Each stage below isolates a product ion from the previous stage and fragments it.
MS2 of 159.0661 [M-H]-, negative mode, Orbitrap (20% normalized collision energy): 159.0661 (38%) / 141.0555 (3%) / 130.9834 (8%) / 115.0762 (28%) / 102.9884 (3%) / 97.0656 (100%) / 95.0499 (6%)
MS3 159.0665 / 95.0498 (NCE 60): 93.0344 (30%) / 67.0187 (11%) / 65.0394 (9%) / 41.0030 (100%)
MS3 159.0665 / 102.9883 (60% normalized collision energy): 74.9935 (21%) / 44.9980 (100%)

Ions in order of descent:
C7H11O4-, minus CH4O3 gives C6H7O-
Assigned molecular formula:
C7H12O4
Based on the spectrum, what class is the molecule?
Fatty Acyls / Fatty acids and conjugates
Identify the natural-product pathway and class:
Fatty acids; Fatty Acids and Conjugates
Top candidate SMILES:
O=C(O)CCCCCC(=O)O
What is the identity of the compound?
pimelic acid
